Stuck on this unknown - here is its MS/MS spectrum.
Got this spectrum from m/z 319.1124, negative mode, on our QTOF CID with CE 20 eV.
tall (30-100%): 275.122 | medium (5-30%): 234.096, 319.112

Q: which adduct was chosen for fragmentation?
[M-H]-
Neutral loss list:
CO2 (carbon dioxide) to 275.122
What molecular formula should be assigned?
C16H20N2O3S
Chemical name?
2-{[(adamantan-1-yl)formamido]methyl}-1,3-thiazole-4-carboxylic acid
Proposed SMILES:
O=C(O)c1csc(CNC(=O)C23CC4CC(CC(C4)C2)C3)n1
